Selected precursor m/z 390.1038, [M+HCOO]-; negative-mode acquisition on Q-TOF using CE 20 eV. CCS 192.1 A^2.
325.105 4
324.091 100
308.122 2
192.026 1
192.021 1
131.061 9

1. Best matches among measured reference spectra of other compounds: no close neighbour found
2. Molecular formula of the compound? C18H17ClFN3O
3. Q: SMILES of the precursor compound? N(CCn1c(C)nc2ccccc21)C(=O)Cc1c(F)cccc1Cl
4. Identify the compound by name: 2-(2-chloro-6-fluorophenyl)-N-[2-(2-methyl-1H-1,3-benzodiazol-1-yl)ethyl]acetamide
